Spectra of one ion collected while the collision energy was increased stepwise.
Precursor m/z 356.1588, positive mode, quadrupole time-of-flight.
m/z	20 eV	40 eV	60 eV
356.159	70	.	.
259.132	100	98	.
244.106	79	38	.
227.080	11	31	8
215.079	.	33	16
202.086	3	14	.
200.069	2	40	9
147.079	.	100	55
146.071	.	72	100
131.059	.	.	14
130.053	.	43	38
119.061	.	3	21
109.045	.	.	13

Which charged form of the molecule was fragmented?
[M+H]+
Which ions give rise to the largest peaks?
244.106 C11H13F3N3+, 200.069 C10H9F3N+, 146.071 C8H8N3+, 130.053 C8H6N2+, 119.061 C7H7N2+
Which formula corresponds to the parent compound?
C17H20F3N3O2
Molecular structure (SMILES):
FC(F)(F)CCc1ccc(NCc2noc(C3CCOCC3)n2)cc1
